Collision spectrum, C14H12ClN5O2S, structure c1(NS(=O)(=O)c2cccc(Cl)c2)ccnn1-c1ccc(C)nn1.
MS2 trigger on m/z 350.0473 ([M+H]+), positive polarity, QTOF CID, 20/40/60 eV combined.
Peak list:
- tall (above 30% of base peak): 135.0671,175.0857
- medium (5-30%): 108.0560,350.0477 [C14H13ClN5O2S+]
- short (below 5%): 80.0494,94.0529 [C5H6N2+],109.0633,134.0717,146.0715,148.0750,159.0670 [C8H7N4+],174.0779 [C8H8N5+]
